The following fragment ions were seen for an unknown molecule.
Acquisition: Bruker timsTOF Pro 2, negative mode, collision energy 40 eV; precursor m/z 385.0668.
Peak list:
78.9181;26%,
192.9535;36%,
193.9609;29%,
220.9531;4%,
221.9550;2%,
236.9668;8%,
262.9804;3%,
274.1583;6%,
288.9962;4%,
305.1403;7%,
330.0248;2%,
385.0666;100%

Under [M-H]-, neutral M equals 385.0668 + 1.0073 = 386.0741 Da.
Elemental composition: C18H19BrN4O, -0.4 ppm, RDBE 11.
Fragment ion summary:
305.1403 C18H17N4O-, loss of hydrogen bromide (BrH)
236.9668 C9H6BrN2O-, loss of C9H12N2
193.9609 C8H5BrN-, loss of C10H13N3O
192.9535 C8H4BrN-, loss of C10H14N3O
78.9181 Br-, loss of C18H18N4O; bromide
The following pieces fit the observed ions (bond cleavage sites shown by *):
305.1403 *c1cccc2[nH]c(C(=O)N3CCCC3c3cn(C)nc3C)cc12
236.9668 *N(*)C(=O)c1cc2c(Br)cccc2[nH]1
193.9609 *c1cc2c(Br)cccc2[nH]1
192.9535 *c1cc2c(Br)cccc2[nH]1
The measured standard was 4-bromo-2-[2-(1,3-dimethyl-1H-pyrazol-4-yl)pyrrolidine-1-carbonyl]-1H-indole (C18H19BrN4O), SMILES Cc1nn(C)cc1C1CCCN1C(=O)c1cc2c(Br)cccc2[nH]1.
